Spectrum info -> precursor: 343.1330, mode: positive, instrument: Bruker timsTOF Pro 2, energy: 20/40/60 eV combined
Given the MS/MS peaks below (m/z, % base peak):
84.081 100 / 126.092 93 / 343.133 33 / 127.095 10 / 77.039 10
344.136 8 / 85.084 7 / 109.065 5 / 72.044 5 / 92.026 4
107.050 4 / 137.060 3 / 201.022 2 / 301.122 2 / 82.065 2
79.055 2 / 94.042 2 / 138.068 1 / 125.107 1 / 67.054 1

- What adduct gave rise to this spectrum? [M+H]+
- What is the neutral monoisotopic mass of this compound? 342.1249
- Which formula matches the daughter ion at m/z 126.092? C7H12NO+
- What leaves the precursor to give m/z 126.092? C8H11NO4S
- Hallmark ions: 84.081 = tetrahydropyridinium (piperidine type); 77.039 = phenyl
- MolecularFormula: C15H22N2O5S
- Rings/DBs: 6
- What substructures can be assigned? amide; methoxy; sulfonamide; benzene ring; piperidine
- Candidate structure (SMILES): COc1ccc(OC)c(S(=O)(=O)NC2CCN(C(C)=O)CC2)c1
